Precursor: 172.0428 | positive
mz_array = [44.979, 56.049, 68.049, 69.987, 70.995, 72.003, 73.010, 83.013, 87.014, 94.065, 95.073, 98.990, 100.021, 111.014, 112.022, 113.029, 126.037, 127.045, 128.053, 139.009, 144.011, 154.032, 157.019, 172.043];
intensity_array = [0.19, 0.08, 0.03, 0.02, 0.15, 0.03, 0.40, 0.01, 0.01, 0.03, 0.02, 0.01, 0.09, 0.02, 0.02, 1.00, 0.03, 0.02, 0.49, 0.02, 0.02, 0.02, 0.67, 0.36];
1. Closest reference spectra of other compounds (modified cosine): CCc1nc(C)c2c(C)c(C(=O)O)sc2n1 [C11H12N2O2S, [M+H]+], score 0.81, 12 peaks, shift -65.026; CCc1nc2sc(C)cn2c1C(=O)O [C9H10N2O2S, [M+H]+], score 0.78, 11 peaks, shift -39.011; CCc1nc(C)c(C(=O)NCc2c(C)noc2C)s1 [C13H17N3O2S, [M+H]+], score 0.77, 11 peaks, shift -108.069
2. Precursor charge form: [M+H]+
3. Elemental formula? C7H9NO2S
4. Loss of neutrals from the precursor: CH3 (a methyl radical) to 157.019, CO2 (carbon dioxide) to 128.053, CH2O2 (formic acid (or H2O + CO)) to 126.037
5. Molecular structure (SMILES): CCc1nc(C)c(C(=O)O)s1
6. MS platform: Orbitrap ID-X
7. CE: NCE 45%
